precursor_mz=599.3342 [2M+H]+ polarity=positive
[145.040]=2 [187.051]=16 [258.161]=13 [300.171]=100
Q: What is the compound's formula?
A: C17H21N3O2
Q: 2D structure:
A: c1c(C(=O)N2CCCCCCC2)cccc1-c1noc(C)n1
Q: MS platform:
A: Bruker timsTOF Pro 2
Q: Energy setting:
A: stepped 20/40/60 eV
Q: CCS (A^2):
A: 229.1
